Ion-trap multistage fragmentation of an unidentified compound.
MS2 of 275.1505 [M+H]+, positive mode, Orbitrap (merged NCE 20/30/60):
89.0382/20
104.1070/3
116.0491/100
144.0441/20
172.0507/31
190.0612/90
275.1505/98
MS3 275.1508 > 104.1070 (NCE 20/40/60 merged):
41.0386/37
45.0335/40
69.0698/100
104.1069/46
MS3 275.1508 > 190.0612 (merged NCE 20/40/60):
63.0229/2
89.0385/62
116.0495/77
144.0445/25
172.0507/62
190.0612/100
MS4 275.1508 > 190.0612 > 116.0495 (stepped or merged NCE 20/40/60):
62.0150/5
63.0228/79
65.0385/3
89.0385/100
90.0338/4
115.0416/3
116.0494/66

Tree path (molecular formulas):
C14H19N4O2+ -(C9H5N3O)-> C5H14NO+
Q: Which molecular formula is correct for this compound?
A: C14H18N4O2
Q: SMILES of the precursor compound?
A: CC(C)C(CO)NC(=O)c1cc(-c2ccncc2)n[nH]1
